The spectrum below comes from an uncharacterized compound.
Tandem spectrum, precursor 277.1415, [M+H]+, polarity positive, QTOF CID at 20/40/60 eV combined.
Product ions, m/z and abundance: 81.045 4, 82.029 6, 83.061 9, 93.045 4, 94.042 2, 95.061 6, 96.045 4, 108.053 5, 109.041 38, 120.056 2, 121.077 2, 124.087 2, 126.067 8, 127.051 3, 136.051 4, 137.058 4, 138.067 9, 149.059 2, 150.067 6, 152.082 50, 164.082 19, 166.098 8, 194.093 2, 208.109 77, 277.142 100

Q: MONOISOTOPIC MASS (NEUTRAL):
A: 276.1335
Q: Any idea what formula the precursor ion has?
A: C12H17N6O2+
Q: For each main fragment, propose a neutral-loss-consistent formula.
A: 208.109 C10H14N3O2+, 152.082 C7H10N3O+, 109.041 C5H5N2O+
Q: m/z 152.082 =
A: C7H10N3O+
Q: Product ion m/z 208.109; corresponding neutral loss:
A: C2H3N3
Q: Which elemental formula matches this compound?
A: C12H16N6O2
Q: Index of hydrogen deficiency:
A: 8
Q: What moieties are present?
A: methoxy, aniline nitrogen, morpholine, pyrimidine
Q: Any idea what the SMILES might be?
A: COc1ccnc(N2CCOC(Cn3cncn3)C2)n1
Q: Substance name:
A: 4-(4-methoxypyrimidin-2-yl)-2-[(1H-1,2,4-triazol-1-yl)methyl]morpholine
